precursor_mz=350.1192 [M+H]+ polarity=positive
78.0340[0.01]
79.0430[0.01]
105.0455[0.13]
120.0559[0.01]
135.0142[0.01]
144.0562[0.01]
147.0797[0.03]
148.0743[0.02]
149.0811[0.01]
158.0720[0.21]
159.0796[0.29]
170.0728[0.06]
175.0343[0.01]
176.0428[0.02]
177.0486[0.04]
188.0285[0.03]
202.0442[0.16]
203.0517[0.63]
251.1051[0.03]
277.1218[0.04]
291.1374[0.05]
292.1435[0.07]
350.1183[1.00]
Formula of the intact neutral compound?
C17H15N7S
Give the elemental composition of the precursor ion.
C17H16N7S+
Which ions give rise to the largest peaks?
203.0517 C10H9N3S+, 202.0442 C10H8N3S+, 158.0720 C9H8N3+
double_bond_equivalents:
14
Can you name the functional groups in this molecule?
pyridine, pyrimidine
Annotation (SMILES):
c1(C)cc(C)nc2nc(Sc3cc(C)nc(-c4cccnc4)n3)nn12
What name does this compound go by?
4-({5,7-dimethyl-[1,2,4]triazolo[1,5-a]pyrimidin-2-yl}sulfanyl)-6-methyl-2-(pyridin-3-yl)pyrimidine
Instrument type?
Bruker timsTOF Pro 2
Which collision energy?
stepped 20/40/60 eV
CCS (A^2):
186.6
